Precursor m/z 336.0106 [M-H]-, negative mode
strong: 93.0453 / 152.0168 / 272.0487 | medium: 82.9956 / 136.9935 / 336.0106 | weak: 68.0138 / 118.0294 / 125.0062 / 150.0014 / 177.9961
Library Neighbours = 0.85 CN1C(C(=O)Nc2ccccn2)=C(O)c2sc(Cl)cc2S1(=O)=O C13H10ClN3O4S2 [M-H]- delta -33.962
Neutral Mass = 337.0191
Formula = C13H11N3O4S2
Groups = amide; sulfonamide; pyridine; thiophene
Smiles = O=S1(=O)c2ccsc2C(O)=C(C(=O)Nc2ccccn2)N1C
Name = tenoxicam
Instrument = Orbitrap ID-X
Collision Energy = stepped or merged NCE 15/20/60
